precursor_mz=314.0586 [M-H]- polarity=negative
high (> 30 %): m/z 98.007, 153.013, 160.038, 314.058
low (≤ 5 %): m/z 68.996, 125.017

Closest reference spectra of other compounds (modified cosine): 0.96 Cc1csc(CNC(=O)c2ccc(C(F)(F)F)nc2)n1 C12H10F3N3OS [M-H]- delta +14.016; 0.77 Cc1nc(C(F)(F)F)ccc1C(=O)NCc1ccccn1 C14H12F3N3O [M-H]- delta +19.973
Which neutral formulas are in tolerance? C13H12F3N3OS (+1.8 ppm), C10H10F5N3O3 (+5.2 ppm), C9H12F3N3O6 (-6.2 ppm), C11H6FN9O2 (+9.6 ppm); 64 CHNOPSFCl formulas within 10 ppm
From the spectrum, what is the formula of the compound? C13H12F3N3OS
Exercise: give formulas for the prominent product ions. 160.038 C7H5F3N-, 153.013 C6H5N2OS-, 98.007 C4H4NS-
Functional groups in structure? amide, pyridine, thiazole, trifluoromethyl
Q: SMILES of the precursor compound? Cc1csc(CNC(=O)c2ccc(C(F)(F)F)nc2C)n1
MS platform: Bruker timsTOF Pro 2
CE: 20/40/60 eV combined
Collision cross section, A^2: 170.1
